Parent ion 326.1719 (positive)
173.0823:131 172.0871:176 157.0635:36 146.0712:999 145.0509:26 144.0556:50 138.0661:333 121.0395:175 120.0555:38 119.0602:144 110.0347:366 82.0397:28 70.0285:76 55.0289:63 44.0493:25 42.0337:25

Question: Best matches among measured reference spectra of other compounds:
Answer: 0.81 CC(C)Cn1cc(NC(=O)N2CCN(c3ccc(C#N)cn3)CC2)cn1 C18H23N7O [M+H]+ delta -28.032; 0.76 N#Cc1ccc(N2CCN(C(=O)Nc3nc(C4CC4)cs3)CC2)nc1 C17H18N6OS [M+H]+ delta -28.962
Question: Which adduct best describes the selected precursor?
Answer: [M+H]+
Question: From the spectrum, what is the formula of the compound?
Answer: C16H19N7O
Question: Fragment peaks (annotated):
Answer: 146.0712 C8H8N3+, 138.0661 C6H8N3O+, 110.0347 C4H4N3O+
Question: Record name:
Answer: 4-(5-cyanopyridin-2-yl)-N-(1-ethyl-1H-pyrazol-4-yl)piperazine-1-carboxamide
Question: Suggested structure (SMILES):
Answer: CCn1cc(NC(=O)N2CCN(c3ccc(C#N)cn3)CC2)cn1
Question: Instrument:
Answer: Orbitrap ID-X
Question: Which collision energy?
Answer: NCE 60
